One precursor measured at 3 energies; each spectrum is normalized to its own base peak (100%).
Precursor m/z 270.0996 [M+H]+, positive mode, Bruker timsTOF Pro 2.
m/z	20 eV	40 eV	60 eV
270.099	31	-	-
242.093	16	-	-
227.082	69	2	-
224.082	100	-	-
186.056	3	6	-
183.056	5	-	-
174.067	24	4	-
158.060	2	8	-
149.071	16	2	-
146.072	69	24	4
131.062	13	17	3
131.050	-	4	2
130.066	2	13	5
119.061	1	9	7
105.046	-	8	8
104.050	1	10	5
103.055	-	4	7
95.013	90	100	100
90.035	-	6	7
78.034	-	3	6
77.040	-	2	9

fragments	95.013 C5H3O2+
formula	C13H11N5O2
smiles	Cc1nnnn1-c1cccc(NC(=O)c2ccco2)c1
name	N-[3-(5-methyl-1H-1,2,3,4-tetrazol-1-yl)phenyl]furan-2-carboxamide
